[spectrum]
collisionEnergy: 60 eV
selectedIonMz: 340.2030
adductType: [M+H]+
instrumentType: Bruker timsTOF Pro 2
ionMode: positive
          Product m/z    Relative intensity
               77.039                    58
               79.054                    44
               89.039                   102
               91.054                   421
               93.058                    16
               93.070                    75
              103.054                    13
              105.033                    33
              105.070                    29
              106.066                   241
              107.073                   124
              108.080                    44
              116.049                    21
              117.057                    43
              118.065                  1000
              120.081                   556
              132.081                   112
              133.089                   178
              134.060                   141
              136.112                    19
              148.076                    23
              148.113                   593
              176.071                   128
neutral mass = 339.1947
precursor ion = C20H26N3O2+
fragments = 148.113 C10H14N+; 120.081 C8H10N+; 118.065 C8H8N+
diagnostic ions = 91.054 = benzyl/tropylium
formula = C20H25N3O2
rdbe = 10
groups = amide; aniline nitrogen; benzene ring
name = 4-(acetamidomethyl)-N-({2-[ethyl(methyl)amino]phenyl}methyl)benzamide
smiles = C(NC(=O)c1ccc(CNC(C)=O)cc1)c1ccccc1N(C)CC
